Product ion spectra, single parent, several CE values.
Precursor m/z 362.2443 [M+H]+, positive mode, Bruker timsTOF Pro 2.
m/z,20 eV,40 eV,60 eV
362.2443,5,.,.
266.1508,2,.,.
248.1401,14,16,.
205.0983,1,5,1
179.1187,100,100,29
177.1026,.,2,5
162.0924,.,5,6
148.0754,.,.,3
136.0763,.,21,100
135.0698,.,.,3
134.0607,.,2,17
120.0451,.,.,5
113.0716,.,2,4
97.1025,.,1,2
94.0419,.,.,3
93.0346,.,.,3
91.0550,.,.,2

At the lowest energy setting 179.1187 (C10H15N2O+) is the base peak; at the highest, 136.0763 (C8H10NO+) is.
1. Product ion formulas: 248.1401 C13H18N3O2+; 179.1187 C10H15N2O+; 136.0763 C8H10NO+; 134.0607 C8H8NO+
2. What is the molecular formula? C20H31N3O3
3. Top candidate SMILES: CC1CCCCC1OCCNC(=O)N1CCN(c2cccc(O)c2)CC1
4. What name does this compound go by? 4-(3-hydroxyphenyl)-N-{2-[(2-methylcyclohexyl)oxy]ethyl}piperazine-1-carboxamide
